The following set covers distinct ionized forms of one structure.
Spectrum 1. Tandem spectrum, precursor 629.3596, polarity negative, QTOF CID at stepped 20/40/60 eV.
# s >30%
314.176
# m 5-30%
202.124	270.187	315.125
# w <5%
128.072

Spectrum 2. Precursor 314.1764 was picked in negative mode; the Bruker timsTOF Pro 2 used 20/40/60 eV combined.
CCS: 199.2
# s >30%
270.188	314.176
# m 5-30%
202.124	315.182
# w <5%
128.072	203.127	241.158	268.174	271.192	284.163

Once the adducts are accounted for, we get 315.1834 from 629.3596 as [2M-H]-; 315.1837 from 314.1764 as [M-H]-.
Formula: C19H25NO3
Fragments: from the [2M-H]- precursor, 314.176 C19H24NO3-, 270.187 C18H24NO-, 202.124 C13H16NO-
Smiles: CC1(C(=O)O)CCN(C(=O)C2CCC(c3ccccc3)CC2)C1
